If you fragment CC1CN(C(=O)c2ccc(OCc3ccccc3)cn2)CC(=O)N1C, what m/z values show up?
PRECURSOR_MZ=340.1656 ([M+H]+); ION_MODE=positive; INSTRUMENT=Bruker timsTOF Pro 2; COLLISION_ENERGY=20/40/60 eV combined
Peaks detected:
mass/charge | norm. int.
:-: | :-:
91.055 | 1000
176.119 | 58
205.122 | 27
212.071 | 368
230.082 | 45
249.111 | 37
269.129 | 40
340.166 | 864
CCS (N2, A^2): 186.0
